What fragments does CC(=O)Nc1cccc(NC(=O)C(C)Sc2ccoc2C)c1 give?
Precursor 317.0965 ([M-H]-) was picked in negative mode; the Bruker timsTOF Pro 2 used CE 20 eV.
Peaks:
{"mzs": [107.058, 113.006, 141.038, 149.072, 167.016, 175.051, 203.082, 205.099, 237.070, 255.114, 283.109, 317.097], "intensities": [4, 26, 19, 100, 3, 4, 12, 2, 3, 2, 4, 84]}
CCS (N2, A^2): 177.1
